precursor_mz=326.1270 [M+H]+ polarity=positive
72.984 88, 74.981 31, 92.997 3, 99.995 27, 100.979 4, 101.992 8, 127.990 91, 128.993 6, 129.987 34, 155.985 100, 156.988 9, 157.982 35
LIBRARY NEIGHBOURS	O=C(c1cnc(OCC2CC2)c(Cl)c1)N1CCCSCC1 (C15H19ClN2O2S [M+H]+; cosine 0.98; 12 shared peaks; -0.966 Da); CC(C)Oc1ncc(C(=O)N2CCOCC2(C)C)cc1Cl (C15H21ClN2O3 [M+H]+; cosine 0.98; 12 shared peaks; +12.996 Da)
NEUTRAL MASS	325.1193
FORMULA	C15H20ClN3O3
FRAGMENTS	155.985 C6H3ClNO2+; 127.990 C5H3ClNO+; 99.995 C4H3ClN+
SMILES	CCOc1ncc(C(=O)N2CCN3CCOCC3C2)cc1Cl
NAME	3-chloro-2-ethoxy-5-{octahydropyrazino[2,1-c][1,4]oxazine-8-carbonyl}pyridine
INSTRUMENT	Bruker timsTOF Pro 2
COLLISION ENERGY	60 eV
CCS	182.6
